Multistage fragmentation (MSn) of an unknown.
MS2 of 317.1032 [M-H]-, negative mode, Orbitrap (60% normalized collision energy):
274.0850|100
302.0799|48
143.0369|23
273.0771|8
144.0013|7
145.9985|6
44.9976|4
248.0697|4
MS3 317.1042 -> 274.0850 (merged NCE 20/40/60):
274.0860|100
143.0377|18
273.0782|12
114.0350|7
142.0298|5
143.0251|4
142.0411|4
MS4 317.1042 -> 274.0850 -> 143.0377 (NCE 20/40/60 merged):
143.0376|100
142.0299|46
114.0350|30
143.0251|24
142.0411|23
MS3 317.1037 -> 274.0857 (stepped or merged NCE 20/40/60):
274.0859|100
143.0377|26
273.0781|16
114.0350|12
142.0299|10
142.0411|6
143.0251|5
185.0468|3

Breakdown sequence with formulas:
C18H13N4O2- -(C2H3O)-> C16H10N4O-
C18H13N4O2- -(C2H3O)-> C16H10N4O-
FORMULA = C18H14N4O2
SMILES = COc1cccc(-c2cc(=O)n3[nH]c(-c4ccccc4)nc3n2)c1
